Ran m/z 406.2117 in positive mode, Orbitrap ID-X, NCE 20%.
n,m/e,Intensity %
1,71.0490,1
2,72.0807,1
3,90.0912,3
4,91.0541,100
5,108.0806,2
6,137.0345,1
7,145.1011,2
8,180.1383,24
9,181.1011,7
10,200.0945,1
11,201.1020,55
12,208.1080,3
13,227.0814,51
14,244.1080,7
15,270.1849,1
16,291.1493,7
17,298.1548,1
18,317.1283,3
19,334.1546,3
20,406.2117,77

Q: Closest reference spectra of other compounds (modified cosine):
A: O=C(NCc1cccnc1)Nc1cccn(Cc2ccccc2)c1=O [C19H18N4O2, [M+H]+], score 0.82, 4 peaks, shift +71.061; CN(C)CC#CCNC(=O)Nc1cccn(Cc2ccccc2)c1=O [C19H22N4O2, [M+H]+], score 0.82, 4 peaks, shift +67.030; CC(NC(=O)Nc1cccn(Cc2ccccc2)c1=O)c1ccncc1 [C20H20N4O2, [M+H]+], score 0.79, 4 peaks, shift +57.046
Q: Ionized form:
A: [M+H]+
Q: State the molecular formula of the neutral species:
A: C24H27N3O3
Q: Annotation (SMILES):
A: CC(C)(COCc1ccccc1)NC(=O)Nc1ccc(=O)n(Cc2ccccc2)c1
